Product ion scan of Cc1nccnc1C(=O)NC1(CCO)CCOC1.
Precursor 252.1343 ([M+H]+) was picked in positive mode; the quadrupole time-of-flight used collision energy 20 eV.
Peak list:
- BIG PEAKS: 97.065 / 115.076 / 121.040 / 138.067 / 252.135
- MID-SIZE PEAKS: 79.055 / 93.045 / 234.124
CCS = 154.1
